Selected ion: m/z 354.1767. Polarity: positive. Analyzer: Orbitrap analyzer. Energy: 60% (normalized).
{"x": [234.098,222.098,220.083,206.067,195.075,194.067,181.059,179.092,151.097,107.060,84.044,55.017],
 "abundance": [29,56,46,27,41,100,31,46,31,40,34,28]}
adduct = [M+H]+
neutral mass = 353.1699
formula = C15H23N5O5
fragments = 222.098 C9H12N5O2+; 220.083 C9H10N5O2+; 194.067 C7H8N5O2+
smiles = C=CCOCC(O)Cn1c(NCC(C)O)nc2c1c(=O)[nH]c(=O)n2C
name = 7-(3-(allyloxy)-2-hydroxypropyl)-8-((2-hydroxypropyl)amino)-3-methyl-1H-purine-2,6(3H,7H)-dione
